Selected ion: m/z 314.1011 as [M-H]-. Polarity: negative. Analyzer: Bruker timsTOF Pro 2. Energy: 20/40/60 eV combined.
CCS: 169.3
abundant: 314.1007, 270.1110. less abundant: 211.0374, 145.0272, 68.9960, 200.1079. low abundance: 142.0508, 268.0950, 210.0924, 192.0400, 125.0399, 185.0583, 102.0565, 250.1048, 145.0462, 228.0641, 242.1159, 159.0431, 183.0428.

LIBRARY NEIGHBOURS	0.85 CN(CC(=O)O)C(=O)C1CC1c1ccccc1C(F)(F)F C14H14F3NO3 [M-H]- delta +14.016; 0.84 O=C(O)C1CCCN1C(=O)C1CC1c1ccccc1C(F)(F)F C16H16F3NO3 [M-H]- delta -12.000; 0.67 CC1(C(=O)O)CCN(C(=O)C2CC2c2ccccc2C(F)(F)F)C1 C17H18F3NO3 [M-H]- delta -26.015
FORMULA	C15H16F3NO3
NEUTRAL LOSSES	CO2 (carbon dioxide) to 270.1110, CH2O2 (formic acid (or H2O + CO)) to 268.0950
SMILES	CC(C(=O)O)N(C)C(=O)C1CC1c1ccccc1C(F)(F)F
